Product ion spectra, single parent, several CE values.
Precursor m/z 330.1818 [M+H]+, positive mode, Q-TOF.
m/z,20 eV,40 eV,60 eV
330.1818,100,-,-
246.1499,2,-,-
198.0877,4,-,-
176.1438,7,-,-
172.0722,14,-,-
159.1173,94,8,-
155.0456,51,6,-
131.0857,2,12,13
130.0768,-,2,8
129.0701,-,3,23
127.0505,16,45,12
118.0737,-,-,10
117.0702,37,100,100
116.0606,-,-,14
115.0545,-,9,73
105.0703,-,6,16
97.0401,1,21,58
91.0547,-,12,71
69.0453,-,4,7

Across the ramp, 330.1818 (C18H24N3O3+) is the base peak at the low end and 117.0702 (C9H9+) at the high end.
Key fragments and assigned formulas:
172.0722 C6H10N3O3+, 159.1173 C12H15+, 155.0456 C6H7N2O3+, 131.0857 C10H11+, 129.0701 C10H9+, 127.0505 C5H7N2O2+, 117.0702 C9H9+, 115.0545 C9H7+
Predicted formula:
C18H23N3O3
Can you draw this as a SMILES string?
Cc1noc(COCC(=O)N2C(C)CC(c3ccccc3)C2C)n1
